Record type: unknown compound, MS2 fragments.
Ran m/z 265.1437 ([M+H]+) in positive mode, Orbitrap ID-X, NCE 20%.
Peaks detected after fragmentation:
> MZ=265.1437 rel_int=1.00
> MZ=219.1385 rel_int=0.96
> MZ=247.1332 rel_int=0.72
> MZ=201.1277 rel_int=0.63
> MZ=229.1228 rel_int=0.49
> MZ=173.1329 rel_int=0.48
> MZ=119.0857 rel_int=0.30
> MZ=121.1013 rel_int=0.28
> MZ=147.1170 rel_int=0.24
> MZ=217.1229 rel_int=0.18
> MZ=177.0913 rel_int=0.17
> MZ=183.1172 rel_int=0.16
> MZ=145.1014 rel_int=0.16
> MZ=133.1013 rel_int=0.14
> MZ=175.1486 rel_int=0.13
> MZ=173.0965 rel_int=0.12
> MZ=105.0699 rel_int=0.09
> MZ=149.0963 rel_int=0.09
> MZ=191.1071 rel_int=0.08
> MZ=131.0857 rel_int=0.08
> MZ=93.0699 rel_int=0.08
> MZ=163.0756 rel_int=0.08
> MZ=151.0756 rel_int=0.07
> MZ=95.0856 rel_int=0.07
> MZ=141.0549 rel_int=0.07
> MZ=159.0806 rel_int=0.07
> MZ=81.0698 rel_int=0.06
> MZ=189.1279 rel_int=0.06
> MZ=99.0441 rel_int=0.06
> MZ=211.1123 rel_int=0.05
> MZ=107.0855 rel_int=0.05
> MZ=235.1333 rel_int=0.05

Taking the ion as [M+H]+, the neutral mass is 265.1437 - 1.0073 = 264.1364 Da.
Mass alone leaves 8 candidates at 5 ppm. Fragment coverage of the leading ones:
C15H20O4 +1.0 ppm, 89%
C8H20N6O2S -1.6 ppm, 23%
C16H16N4 -4.1 ppm, 35%
C9H21N4O3P +4.9 ppm, 41%
m/z 219.1385 -> C14H19O2+ (from C15H20O4); no match within C9H21N4O3P.
The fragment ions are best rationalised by C15H20O4 (delta +1.0 ppm, RDBE 6).
With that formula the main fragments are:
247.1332 C15H19O3+, loss of water (H2O)
229.1228 C15H17O2+, loss of two waters (H4O2)
219.1385 C14H19O2+, loss of formic acid (or H2O + CO) (CH2O2)
201.1277 C14H17O+, loss of CH4O3
173.1329 C13H17+, loss of C2H4O4
121.1013 C9H13+, loss of C6H8O4
119.0857 C9H11+, loss of C6H10O4
Structural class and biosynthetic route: Terpenoids > Sesquiterpenoids
Source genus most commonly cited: Anthemis
The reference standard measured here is (4R)-3-methylidene-4-[(E)-3-methyl-4-(4-methyl-5-oxooxolan-2-yl)but-2-enyl]oxolan-2-one, C15H20O4, C=C1C(=O)OCC1CC=C(C)CC1CC(C)C(=O)O1.
